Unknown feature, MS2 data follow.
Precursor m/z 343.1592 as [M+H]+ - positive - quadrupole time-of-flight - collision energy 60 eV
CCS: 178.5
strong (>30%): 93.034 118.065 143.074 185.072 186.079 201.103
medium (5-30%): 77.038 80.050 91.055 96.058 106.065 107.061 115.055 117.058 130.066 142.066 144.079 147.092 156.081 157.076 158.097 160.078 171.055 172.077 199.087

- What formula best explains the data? C18H22N4OS
- SMILES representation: Cc1c(CN(C)CCc2nccs2)c(=O)n(-c2ccccc2)n1C
